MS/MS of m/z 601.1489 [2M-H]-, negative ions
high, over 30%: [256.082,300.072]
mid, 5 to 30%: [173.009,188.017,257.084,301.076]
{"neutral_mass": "301.0784", "formula": "C13H16FNO4S", "smiles": "O=C(O)C1CN(S(=O)(=O)c2cc(C)cc(F)c2)CC1C", "instrument": "Bruker timsTOF Pro 2", "collision_energy": "20/40/60 eV combined", "ccs": "224.4"}
